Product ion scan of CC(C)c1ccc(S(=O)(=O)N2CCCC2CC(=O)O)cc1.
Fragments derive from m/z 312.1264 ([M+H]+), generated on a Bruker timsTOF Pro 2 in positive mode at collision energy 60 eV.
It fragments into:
30-100% | 91.0551 [C7H7+]
5-30% | 117.0710 [C9H9+], 119.0865 [C9H11+], 77.0398 [C6H5+], 104.0625 [C8H8+], 103.0550 [C8H7+], 115.0551
0-5% | 79.0552 [C6H7+], 93.0705
Collision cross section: 169.2
